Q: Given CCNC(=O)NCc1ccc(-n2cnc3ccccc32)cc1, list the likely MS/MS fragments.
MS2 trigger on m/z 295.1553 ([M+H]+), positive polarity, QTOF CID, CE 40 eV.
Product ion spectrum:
194.084 8
207.092 8
208.100 41
224.119 9
250.098 100
